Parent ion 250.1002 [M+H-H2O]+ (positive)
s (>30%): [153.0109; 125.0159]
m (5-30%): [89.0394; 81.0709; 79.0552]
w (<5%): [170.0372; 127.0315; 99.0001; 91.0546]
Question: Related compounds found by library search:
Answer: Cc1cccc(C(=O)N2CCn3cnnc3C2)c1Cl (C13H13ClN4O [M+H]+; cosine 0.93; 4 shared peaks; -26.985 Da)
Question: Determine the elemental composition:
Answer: C14H18ClNO2
Question: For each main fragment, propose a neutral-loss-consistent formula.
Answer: 153.0109 C8H6ClO+; 127.0315 C7H8Cl+; 125.0159 C7H6Cl+; 91.0546 C7H7+; 89.0394 C7H5+; 81.0709 C6H9+; 79.0552 C6H7+
Question: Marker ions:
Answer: 125.0159 = chlorobenzyl
Question: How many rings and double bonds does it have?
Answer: 6
Question: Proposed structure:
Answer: Cc1cccc(C(=O)NCC2(O)CCCC2)c1Cl
Question: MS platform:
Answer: Bruker timsTOF Pro 2
Question: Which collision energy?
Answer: 40 eV
Question: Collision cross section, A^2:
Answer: 156.8
